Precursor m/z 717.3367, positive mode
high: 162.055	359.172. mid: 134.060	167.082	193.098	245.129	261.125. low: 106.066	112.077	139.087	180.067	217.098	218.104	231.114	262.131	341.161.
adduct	[2M+H]+
formula	C18H22N4O4
precursor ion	C36H45N8O8+
fragments	359.172 C18H23N4O4+, 245.129 C14H17N2O2+, 162.055 C9H8NO2+
smiles	CN(C(=O)c1cc(C2CC2)[nH]c(=O)c1)C1COCC1Oc1cnn(C)c1
instrument	Bruker timsTOF Pro 2
collision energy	60 eV
ccs	262.6
